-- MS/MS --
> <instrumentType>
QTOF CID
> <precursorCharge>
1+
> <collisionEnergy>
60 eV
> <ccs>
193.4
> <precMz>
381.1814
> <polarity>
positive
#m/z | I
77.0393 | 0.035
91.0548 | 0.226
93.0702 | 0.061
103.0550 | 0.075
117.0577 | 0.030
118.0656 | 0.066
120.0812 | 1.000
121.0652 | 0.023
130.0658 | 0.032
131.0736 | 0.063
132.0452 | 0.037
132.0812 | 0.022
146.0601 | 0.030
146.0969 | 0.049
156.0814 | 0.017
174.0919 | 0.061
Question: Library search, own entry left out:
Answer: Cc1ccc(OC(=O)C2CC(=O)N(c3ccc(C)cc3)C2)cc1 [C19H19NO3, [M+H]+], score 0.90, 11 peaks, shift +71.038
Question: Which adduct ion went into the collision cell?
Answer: [M+H]+
Question: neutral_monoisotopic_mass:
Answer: 380.1736
Question: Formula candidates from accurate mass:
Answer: C22H24N2O4 (+1.4 ppm), C10H27F2N6O5P (-1.9 ppm), C21H29ClO4 (-3.5 ppm), C13H27F3N2O7 (-7.7 ppm); 85 CHNOPSFCl formulas within 10 ppm
Question: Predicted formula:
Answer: C22H24N2O4
Question: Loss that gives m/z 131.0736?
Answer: C13H16NO4
Question: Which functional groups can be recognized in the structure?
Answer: ester; amide; lactam; methoxy; benzene ring
Question: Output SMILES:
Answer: C1C(C(=O)NC(Cc2ccccc2)C(=O)OC)CC(=O)N1c1ccc(C)cc1
